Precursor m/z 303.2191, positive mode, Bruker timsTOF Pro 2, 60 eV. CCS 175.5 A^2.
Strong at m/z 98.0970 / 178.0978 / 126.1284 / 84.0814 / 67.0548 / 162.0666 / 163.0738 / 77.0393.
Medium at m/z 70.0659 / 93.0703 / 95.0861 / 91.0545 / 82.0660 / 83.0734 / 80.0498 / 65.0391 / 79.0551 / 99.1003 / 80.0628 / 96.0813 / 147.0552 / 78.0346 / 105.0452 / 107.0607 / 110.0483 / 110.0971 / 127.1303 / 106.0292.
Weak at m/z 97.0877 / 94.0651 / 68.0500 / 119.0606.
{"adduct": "[M+H]+", "neutral_mass": "302.2107", "precursor_ion": "C17H27N4O+", "fragments": "178.0978 C9H12N3O+; 163.0738 C8H9N3O+; 162.0666 C8H8N3O+; 126.1284 C8H16N+; 98.0970 C6H12N+; 84.0814 C5H10N+; 77.0393 C6H5+; 67.0548 C5H7+", "diagnostic_ions": "84.0814 = tetrahydropyridinium (piperidine type)", "formula": "C17H26N4O", "rdbe": "7", "groups": "tertiary amine, nitrile, piperidine", "smiles": "CCc1nn(CCC2CCCCN2C)c(=O)c(C#N)c1CC"}
